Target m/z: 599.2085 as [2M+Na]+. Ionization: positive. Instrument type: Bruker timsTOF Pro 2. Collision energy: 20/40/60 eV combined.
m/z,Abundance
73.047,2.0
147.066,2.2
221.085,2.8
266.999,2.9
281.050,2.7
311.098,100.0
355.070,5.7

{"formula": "C13H15F3N2O2", "smiles": "COc1ccc(CNC(=O)NC2CC2)c(C(F)(F)F)c1"}
